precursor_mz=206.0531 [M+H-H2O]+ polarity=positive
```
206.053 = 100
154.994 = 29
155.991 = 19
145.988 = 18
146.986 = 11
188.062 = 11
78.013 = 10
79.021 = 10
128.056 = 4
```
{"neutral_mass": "223.0557", "candidate_formulas": "C12H11ClFN (-0.1 ppm), C7H8F3N3O2 (-2.1 ppm), C10H7F2N3O (+3.0 ppm), C8H12F2NO2P (-4.4 ppm); 5 CHNOPSFCl formulas within 5 ppm", "formula": "C10H7F2N3O", "rdbe": "8", "instrument": "Orbitrap ID-X", "collision_energy": "NCE 20"}
